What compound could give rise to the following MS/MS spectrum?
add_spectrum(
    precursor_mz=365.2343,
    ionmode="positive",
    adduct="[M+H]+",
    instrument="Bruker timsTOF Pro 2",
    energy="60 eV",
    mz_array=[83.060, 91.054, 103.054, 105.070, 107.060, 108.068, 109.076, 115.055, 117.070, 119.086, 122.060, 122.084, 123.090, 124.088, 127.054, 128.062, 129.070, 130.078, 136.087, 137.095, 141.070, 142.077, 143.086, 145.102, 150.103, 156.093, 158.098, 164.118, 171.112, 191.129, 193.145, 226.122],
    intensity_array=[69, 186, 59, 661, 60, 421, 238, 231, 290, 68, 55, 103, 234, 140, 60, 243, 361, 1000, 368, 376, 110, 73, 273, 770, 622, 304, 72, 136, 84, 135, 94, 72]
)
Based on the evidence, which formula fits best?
C22H28N4O
Connectivity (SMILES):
n1c(N2CCN(C(=O)C3(c4cc(C)cc(C)c4)CC3)CC2)cc(C)nc1C
Any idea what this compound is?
4-{4-[1-(3,5-dimethylphenyl)cyclopropanecarbonyl]piperazin-1-yl}-2,6-dimethylpyrimidine
